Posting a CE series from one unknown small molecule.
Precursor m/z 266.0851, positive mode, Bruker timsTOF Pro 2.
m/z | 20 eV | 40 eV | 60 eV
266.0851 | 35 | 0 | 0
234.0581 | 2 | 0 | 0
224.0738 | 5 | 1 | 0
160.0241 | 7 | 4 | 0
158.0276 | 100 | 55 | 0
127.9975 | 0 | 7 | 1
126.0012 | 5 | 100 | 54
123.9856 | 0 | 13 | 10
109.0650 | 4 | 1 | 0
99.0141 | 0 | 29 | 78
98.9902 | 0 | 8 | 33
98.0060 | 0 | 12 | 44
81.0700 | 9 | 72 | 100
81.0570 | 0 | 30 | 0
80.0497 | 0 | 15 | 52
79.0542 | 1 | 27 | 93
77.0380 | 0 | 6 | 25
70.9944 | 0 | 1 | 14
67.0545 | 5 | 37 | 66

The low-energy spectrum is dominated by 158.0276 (C6H8NO2S+), the high-energy spectrum by 81.0700 (C6H9+).
Adduct: [M+H]+
Fragments: 158.0276 C6H8NO2S+, 126.0012 C5H4NOS+, 123.9856 C5H2NOS+, 99.0141 C4H5NS+, 98.9902 C4H3OS+, 98.0060 C4H4NS+, 81.0700 C6H9+, 81.0570 C5H7N+
Formula: C13H15NO3S
Smiles: C1CC=CC1CC(=O)Nc1cc(C(=O)OC)cs1
